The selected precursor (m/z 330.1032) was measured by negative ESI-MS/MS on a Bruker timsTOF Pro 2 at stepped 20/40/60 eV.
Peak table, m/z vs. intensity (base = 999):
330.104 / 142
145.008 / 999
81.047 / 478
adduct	[M-H]-
neutral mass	331.1103
formula	C15H17N5O2S
fragments	145.008 C4H5N2O2S-; 81.047 C4H5N2-
name	N-(2-cyclobutyl-1H-1,3-benzodiazol-5-yl)-1-methyl-1H-pyrazole-4-sulfonamide
smiles	Cn1cc(S(=O)(=O)Nc2ccc3[nH]c(C4CCC4)nc3c2)cn1
